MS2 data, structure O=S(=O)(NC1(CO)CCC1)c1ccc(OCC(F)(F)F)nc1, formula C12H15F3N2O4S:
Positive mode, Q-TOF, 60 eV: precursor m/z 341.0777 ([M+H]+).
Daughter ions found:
strong (>30%): 157.034 177.041 78.034 174.010
medium (5-30%): 237.014 94.029 157.991 157.007
